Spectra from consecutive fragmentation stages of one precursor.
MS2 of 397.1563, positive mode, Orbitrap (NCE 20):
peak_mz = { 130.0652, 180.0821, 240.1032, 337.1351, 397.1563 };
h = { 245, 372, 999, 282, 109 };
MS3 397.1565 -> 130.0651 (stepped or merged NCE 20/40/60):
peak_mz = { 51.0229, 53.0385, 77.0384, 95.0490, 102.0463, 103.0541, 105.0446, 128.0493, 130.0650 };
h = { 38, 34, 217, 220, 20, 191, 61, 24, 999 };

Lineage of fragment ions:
C22H22FN2O4+ -(C13H14FNO4)-> C9H8N+
Ion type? [M+H]+
Provide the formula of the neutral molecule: C22H21FN2O4
Top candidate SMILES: COC(=O)C1CC(Oc2ccccc2F)CN1C(=O)Cc1c[nH]c2ccccc12
